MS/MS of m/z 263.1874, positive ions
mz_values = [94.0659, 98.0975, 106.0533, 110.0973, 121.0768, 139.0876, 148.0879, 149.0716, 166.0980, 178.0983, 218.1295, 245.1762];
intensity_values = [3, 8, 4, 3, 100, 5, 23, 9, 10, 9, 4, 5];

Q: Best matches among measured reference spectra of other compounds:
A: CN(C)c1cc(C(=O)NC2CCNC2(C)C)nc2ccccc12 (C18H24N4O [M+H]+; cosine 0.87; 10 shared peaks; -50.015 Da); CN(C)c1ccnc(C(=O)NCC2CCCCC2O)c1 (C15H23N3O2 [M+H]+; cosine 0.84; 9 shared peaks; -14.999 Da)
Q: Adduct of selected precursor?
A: [M+H]+
Q: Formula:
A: C14H22N4O
Q: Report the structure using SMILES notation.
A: CN(C)c1ccnc(C(=O)NC2CCNC2(C)C)c1
Q: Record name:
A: 4-(dimethylamino)-N-(2,2-dimethylpyrrolidin-3-yl)pyridine-2-carboxamide
Q: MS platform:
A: Bruker timsTOF Pro 2
Q: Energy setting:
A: 40 eV
Q: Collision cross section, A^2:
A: 166.0
